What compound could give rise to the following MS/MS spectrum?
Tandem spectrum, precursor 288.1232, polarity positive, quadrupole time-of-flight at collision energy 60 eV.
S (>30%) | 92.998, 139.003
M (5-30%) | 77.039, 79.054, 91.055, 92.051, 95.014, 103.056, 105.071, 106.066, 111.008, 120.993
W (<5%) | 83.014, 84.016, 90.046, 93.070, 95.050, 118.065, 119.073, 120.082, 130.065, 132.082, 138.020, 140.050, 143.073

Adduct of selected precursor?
[M+H]+
Candidate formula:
C16H17NO4
Compound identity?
5-[(2,5-diethylphenyl)carbamoyl]furan-3-carboxylic acid
Give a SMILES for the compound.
CCc1ccc(CC)c(NC(=O)c2cc(C(=O)O)co2)c1
